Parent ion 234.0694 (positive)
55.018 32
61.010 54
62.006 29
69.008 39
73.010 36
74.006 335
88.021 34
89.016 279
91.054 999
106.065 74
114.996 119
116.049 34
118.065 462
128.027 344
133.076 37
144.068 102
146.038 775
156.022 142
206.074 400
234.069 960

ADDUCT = [M+H]+
FORMULA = C11H11N3OS
PRECURSOR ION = C11H12N3OS+
FRAGMENTS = 206.074 C10H12N3S+; 156.022 C5H6N3OS+; 128.027 C4H6N3S+; 91.054 C7H7+
DIAGNOSTIC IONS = 91.054 = benzyl/tropylium
SMILES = CSc1nc(=O)c(Cc2ccccc2)n[nH]1
INSTRUMENT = Orbitrap ID-X
COLLISION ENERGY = NCE 30%
